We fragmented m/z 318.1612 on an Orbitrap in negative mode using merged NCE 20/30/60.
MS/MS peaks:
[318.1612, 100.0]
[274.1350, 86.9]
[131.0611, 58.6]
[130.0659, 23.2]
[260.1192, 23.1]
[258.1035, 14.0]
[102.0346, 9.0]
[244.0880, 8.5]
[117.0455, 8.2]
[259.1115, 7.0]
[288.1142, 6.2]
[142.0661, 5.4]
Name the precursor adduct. [M-H]-. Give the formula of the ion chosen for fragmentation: C20H20N3O-. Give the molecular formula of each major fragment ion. 274.1350 C18H16N3-, 260.1192 C17H14N3-, 258.1035 C17H12N3-, 244.0880 C16H10N3-, 131.0611 C8H7N2-, 130.0659 C9H8N-, 117.0455 C7H5N2-, 102.0346 C7H4N-. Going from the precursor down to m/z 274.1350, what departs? C2H4O. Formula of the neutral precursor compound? C20H21N3O. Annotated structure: Cc1[nH]c2ccccc2c1Cc1nc2ccccc2n1CC(C)O.
